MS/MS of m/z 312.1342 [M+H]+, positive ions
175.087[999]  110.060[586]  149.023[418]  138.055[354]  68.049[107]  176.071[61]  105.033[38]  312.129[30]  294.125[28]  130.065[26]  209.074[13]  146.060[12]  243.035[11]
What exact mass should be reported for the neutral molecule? 311.1270. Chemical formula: C17H17N3O3. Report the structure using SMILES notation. Cc1noc(C)c1CC(=O)NCc1cc(-c2ccccc2)on1. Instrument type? Orbitrap ID-X. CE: NCE 30%.
